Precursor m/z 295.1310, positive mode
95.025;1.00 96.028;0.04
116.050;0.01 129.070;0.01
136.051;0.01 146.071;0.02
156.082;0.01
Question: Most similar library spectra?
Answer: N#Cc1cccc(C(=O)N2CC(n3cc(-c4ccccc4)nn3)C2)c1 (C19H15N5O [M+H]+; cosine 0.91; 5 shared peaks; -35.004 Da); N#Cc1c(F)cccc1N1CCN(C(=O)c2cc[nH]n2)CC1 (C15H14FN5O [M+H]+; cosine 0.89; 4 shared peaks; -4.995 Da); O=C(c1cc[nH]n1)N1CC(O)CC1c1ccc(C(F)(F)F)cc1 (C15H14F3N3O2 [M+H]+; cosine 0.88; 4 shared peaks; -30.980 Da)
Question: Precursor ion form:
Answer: [M+H]+
Question: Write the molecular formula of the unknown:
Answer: C15H14N6O
Question: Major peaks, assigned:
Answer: 95.025 C4H3N2O+
Question: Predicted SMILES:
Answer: c1(C(=O)N2CC(n3cc(-c4ccccc4)nn3)C2)cc[nH]n1
Question: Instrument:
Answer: Bruker timsTOF Pro 2
Question: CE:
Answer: 40 eV
Question: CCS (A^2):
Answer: 174.9
